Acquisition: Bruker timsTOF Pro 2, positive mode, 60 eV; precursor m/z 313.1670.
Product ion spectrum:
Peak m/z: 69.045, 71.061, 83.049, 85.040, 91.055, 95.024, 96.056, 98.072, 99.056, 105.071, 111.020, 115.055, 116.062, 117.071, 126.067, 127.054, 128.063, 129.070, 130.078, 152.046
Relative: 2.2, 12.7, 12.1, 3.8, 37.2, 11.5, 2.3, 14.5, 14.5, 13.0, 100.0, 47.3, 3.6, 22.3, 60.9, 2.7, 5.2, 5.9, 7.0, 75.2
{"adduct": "[M+H]+", "formula": "C17H20N4O2", "rdbe": "10", "smiles": "N(C(=O)NCC1(c2ccccc2C)CC1)c1cncnc1OC"}
